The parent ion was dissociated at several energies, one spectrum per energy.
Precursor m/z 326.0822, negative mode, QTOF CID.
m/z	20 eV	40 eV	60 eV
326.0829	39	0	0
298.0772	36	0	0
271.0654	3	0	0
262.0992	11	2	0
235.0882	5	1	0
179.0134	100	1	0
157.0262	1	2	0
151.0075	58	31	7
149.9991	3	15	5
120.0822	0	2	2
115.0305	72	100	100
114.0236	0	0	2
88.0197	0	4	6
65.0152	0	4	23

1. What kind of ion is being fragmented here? [M-H]-
2. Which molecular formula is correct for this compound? C16H14ClN5O
3. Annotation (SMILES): Cc1cc(C)cc(NC(=O)c2ccc(-n3cnnn3)cc2Cl)c1
